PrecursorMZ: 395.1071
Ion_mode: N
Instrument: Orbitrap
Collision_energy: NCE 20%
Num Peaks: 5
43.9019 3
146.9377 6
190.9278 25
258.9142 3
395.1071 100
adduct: [M-H]-
formula: C21H20N2O4S
